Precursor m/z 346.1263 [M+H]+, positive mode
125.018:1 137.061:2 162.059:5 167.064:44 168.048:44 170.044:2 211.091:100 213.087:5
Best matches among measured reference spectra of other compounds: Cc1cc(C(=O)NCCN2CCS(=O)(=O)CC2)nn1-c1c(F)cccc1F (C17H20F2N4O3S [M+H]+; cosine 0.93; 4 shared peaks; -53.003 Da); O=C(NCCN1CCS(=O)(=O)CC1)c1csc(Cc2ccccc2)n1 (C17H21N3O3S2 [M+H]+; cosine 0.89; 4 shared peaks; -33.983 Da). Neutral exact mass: 345.1181. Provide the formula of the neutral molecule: C14H23N3O3S2. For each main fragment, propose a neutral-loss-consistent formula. 211.091 C10H15N2OS+, 168.048 C8H10NOS+, 167.064 C8H11N2S+. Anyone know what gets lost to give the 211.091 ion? C4H9NO2S. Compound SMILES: CC(C)Cc1nc(C(=O)NCCN2CCS(=O)(=O)CC2)cs1. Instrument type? Bruker timsTOF Pro 2. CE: 40 eV. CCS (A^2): 188.7.
